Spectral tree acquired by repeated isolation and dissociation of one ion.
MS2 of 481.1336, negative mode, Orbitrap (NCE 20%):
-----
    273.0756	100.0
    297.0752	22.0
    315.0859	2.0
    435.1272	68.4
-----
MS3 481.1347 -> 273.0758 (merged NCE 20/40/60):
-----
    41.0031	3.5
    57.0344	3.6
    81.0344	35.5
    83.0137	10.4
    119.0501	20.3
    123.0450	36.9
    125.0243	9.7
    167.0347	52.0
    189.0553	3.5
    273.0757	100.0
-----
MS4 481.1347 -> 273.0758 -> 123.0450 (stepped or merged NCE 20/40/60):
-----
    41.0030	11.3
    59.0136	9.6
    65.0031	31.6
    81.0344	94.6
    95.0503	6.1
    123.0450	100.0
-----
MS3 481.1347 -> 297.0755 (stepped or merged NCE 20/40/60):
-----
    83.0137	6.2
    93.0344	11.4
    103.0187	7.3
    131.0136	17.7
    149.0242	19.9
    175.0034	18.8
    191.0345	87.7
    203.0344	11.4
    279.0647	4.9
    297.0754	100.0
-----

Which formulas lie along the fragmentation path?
C22H25O12- -(C7H12O7)-> C15H13O5- -(C8H6O3)-> C7H7O2-
C22H25O12- -(C5H12O7)-> C17H13O5-
adduct: [M+HCOO]-
formula: C21H24O10
class: Flavonoids / Flavonoid glycosides
np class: Shikimates and Phenylpropanoids; Flavonoids
smiles: C1(O)C(O)C(CO)OC(Oc2cc(O)c(C(=O)CCc3ccc(O)cc3)c(O)c2)C1O
name: Trilobatin
